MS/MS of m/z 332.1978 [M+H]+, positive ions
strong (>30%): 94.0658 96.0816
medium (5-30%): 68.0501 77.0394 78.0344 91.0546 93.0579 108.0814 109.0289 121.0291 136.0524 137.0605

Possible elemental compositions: C15H26FN3O4 (-0.6 ppm), C16H30NO4P (-2.2 ppm), C17H30ClNO3 (-2.7 ppm), C18H25N3O3 (+2.8 ppm), C16H27F2N3S (+3.5 ppm); 23 CHNOPSFCl formulas within 10 ppm
Give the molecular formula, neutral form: C18H25N3O3
Assign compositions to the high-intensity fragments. 137.0605 C8H9O2+, 121.0291 C7H5O2+, 96.0816 C6H10N+, 94.0658 C6H8N+, 93.0579 C6H7N+, 91.0546 C7H7+, 78.0344 C5H4N+, 68.0501 C4H6N+
Diagnostic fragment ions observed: 77.0394 = phenyl
What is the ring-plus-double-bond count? 8
Please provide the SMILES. CCOc1ccccc1OCCN1CC(OC)CC1c1ncc[nH]1
Instrument: Bruker timsTOF Pro 2
CE: 60 eV
CCS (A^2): 174.8
